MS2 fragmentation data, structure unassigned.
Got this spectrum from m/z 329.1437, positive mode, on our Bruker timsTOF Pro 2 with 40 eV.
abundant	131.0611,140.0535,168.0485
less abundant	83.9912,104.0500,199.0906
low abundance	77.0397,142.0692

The [M+H]+ assignment implies a neutral mass of 329.1437 - 1.0073 = 328.1364 Da.
Considering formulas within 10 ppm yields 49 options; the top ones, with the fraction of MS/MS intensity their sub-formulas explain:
C14H21FN4O2S -1.5 ppm, 100%
C17H20N4OS +2.0 ppm, 100%
C14H24N4OS2 -8.3 ppm, 100%
Same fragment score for C17H20N4OS and C14H24N4OS2; reported formula C17H20N4OS (error +2.0 ppm, RDBE 10).
Going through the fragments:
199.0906 C9H15N2OS+, loss of C8H6N2
168.0485 C8H10NOS+, loss of C9H11N3
140.0535 C7H10NS+, loss of C10H11N3O
131.0611 C8H7N2+, loss of C9H14N2OS
83.9912 C3H2NS+, loss of C14H19N3O
The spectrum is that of N-[(1H-1,3-benzodiazol-2-yl)methyl]-2-tert-butyl-N-methyl-1,3-thiazole-5-carboxamide, C17H20N4OS, SMILES CN(Cc1nc2ccccc2[nH]1)C(=O)c1cnc(C(C)(C)C)s1.
